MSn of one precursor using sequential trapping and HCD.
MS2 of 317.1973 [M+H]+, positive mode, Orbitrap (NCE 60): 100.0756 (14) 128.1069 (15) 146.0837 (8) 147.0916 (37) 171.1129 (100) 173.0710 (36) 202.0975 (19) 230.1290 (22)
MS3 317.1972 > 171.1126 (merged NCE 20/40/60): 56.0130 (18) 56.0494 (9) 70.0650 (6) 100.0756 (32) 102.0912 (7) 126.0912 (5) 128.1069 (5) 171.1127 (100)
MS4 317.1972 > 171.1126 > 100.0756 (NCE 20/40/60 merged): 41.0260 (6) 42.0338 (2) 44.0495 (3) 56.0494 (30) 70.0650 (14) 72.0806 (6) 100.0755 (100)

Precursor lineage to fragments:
C17H25N4O2+ -(C9H10N2)-> C8H15N2O2+ -(C3H5NO)-> C5H10NO+
FORMULA	C17H24N4O2
SMILES	Cn1cc(NC(=O)NCCCN2CCOCC2)c2ccccc21
